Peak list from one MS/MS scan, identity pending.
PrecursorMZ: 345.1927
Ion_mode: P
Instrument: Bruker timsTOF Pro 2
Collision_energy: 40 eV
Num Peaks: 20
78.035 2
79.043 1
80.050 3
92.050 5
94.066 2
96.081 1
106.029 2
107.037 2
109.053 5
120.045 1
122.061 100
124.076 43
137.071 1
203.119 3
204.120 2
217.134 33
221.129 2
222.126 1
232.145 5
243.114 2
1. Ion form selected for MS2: [M+H]+
2. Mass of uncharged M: 344.1848
3. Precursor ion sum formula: C18H25N4O3+
4. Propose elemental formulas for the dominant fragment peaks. 217.134 C13H17N2O+, 124.076 C7H10NO+, 122.061 C7H8NO+, 92.050 C6H6N+
5. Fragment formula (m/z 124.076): C7H10NO+
6. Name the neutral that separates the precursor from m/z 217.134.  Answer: C5H8N2O2
7. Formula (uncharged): C18H24N4O3
8. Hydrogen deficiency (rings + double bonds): 9
9. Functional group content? alcohol; methoxy; tertiary amine; pyridine; piperidine
10. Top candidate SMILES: COc1cncc(CN2CCCC(O)(Cc3nc(C4CC4)no3)C2)c1
